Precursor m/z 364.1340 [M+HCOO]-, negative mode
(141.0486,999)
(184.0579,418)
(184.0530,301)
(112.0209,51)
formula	C16H21N3O2S
precursor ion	C17H22N3O4S-
fragments	141.0486 C6H9N2S-
smiles	s1c(C)nc(C)c1CNC(=O)NC(CO)Cc1ccccc1
instrument	Bruker timsTOF Pro 2
collision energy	40 eV
ccs	191.4
